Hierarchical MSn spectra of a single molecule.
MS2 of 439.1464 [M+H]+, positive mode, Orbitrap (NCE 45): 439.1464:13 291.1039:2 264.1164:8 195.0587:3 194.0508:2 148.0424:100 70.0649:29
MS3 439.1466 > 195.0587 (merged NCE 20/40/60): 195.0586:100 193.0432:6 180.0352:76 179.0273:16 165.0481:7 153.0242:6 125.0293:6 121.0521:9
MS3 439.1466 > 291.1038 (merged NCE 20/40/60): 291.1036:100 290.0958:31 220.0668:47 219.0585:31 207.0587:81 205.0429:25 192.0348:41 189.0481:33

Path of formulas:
C19H27N4O4S2+ -(C10H16N2O3S)-> C9H11N2OS+
- What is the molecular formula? C19H26N4O4S2
- Annotation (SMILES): COc1ccc(C)c2sc(N3CCN(C(=O)C4CCCN4S(C)(=O)=O)CC3)nc12
